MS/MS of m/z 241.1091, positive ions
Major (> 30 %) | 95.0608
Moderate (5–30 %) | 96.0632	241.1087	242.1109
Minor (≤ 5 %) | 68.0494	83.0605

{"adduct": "[M+H]+", "formula": "C13H12N4O", "precursor_ion": "C13H13N4O+", "smiles": "Cc1cnn(CC(=O)Nc2ccc(C#N)cc2)c1", "instrument": "Bruker timsTOF Pro 2", "collision_energy": "20 eV", "ccs": "161.3"}
